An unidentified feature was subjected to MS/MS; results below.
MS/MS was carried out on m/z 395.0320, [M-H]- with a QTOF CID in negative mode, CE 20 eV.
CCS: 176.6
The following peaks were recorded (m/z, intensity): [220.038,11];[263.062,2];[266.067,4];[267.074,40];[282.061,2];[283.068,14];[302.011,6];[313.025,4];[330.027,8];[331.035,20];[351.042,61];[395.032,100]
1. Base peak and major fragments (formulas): 351.042 C16H10F3N2O2S-, 331.035 C16H9F2N2O2S-, 313.025 C16H7F2N2OS-, 220.038 C12H5F3N-
2. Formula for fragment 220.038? C12H5F3N-
3. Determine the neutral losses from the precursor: CO2 (carbon dioxide) to 351.042
4. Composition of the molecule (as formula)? C17H11F3N2O4S
5. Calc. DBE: 12
6. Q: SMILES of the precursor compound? O=C(O)c1cc(S(=O)(=O)Nc2ccccc2-c2cc(F)c(F)c(F)c2)c[nH]1
